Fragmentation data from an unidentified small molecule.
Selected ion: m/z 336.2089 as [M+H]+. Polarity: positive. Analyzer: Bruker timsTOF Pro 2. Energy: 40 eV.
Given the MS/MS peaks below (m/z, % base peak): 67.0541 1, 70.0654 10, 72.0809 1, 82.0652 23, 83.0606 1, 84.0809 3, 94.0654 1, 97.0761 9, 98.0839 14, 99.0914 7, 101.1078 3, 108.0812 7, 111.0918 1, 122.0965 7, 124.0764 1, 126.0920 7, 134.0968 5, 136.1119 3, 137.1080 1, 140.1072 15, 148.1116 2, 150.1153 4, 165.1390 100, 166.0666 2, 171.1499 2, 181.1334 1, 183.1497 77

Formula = C18H26FN3O2
Name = N-(3-fluorophenyl)-3-[4-(2-hydroxycyclopentyl)piperazin-1-yl]propanamide
Smiles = O=C(CCN1CCN(C2CCCC2O)CC1)Nc1cccc(F)c1
